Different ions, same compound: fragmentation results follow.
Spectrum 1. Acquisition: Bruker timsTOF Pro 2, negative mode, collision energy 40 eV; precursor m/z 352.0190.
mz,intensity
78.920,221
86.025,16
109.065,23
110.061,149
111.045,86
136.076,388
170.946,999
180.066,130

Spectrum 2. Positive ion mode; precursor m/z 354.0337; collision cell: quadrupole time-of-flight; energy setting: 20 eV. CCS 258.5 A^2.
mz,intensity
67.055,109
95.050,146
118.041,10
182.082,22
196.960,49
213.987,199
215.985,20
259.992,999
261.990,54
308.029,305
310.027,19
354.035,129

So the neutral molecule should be 353.0263 from 352.0190 as [M-H]-, 353.0264 from 354.0337 as [M+H]+.
What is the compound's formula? C15H16BrNO4
MS2 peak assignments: from the [M-H]- precursor, 180.066 C9H10NO3-; 170.946 C6H4BrO-; 136.076 C8H10NO-; 110.061 C6H8NO-; 78.920 Br-
Tentative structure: O=C(NCC(Oc1ccc(Br)cc1)C(=O)O)C1CC=CC1
Molecule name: 2-(4-bromophenoxy)-3-[(cyclopent-3-en-1-yl)formamido]propanoic acid
